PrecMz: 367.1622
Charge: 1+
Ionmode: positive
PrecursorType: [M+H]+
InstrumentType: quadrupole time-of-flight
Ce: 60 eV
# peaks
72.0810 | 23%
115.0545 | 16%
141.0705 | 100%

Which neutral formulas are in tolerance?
C19H21F3N2O2 (-1.6 ppm), C16H22N4O6 (+2.7 ppm), C20H25F2O2P (-3.0 ppm), C15H31N2O2PS2 (-4.2 ppm), C11H26Cl2F2N6O (+9.8 ppm); 79 CHNOPSFCl formulas within 10 ppm
Provide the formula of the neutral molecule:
C19H21F3N2O2
Major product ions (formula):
72.0810 C4H10N+
Report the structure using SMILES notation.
CC(C)C(NC(=O)Cc1cccc2ccccc12)C(=O)NCC(F)(F)F
